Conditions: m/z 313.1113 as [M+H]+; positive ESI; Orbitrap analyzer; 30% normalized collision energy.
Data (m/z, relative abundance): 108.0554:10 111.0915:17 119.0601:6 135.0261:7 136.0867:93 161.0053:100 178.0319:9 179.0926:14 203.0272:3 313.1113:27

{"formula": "C16H16N4OS", "smiles": "CCn1ncc(C=NNC(=O)c2csc3ccccc23)c1C", "name": "N'-[(E)-(1-ethyl-5-methyl-1H-pyrazol-4-yl)methylidene]-1-benzothiophene-3-carbohydrazide"}
